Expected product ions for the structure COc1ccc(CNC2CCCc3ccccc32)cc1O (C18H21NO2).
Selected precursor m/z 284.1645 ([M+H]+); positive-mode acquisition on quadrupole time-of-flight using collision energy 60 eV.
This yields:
65.039:4[C5H5+] 77.039:49[C6H5+] 79.055:8[C6H7+] 91.055:100[C7H7+] 93.071:7[C7H9+] 103.055:19[C8H7+] 104.063:16[C8H8+] 107.050:5[C7H7O+] 115.055:12[C9H7+] 117.071:30[C9H9+] 119.087:38[C9H11+] 121.065:5[C8H9O+] 128.063:7[C10H8+] 131.050:11[C9H7O+] 132.058:14[C9H8O+] 147.081:6[C10H11O+]
